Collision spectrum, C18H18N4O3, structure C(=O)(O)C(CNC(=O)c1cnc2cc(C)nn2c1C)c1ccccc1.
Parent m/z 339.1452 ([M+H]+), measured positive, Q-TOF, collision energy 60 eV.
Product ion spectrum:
mz: 77.040,78.035,79.055,81.046,91.055,92.050,93.046,103.055,105.046,108.056,119.061,120.056,131.048,146.072,147.056,174.067
Abundance: 7,33,4,4,5,12,8,17,35,16,100,5,9,100,6,62
annotation: C6H5+,-,C6H7+,-,C7H7+,-,-,C8H7+,-,-,-,-,C9H7O+,C8H8N3+,-,C9H8N3O+
CCS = 184.3
